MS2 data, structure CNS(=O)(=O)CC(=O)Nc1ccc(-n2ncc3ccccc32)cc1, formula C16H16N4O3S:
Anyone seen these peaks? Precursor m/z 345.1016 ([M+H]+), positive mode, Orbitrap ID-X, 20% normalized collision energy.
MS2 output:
345.1015 100 C16H17N4O3S+
314.0597 7 C15H12N3O3S+
290.0941 3
250.0977 30 C15H12N3O+
234.1028 16 C15H12N3+
222.1029 3 C14H12N3+
210.1027 50 C13H12N3+
